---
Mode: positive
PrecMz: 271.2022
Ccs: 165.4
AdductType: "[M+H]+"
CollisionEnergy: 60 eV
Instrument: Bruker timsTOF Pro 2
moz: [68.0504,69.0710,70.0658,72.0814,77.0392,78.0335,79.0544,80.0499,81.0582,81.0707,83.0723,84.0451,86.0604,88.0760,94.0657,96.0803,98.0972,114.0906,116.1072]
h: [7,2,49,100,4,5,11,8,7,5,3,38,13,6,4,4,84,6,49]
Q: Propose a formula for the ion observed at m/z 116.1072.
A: C6H14NO+
Q: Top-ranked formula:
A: C14H26N2O3
Q: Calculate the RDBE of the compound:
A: 3
Q: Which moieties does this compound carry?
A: urea
Q: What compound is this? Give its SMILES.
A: CC(C)OC1CC(NC(=O)N2CCCOC(C)C2)C1
